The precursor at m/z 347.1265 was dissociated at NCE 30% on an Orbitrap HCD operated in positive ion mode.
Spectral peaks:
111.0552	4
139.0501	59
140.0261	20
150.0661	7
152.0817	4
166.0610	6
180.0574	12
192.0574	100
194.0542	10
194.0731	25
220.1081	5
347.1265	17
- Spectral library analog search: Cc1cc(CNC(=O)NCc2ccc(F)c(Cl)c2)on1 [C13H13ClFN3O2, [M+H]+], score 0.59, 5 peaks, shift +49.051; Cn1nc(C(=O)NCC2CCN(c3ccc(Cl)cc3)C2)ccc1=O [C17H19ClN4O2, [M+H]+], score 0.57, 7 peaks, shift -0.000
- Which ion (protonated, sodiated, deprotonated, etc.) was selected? [M+H]+
- What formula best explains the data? C17H19ClN4O2
- Which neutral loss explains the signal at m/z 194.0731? C6H7N3O2
- Annotation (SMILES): COc1nccc(C(=O)NCC2CCN(c3ccc(Cl)cc3)C2)n1
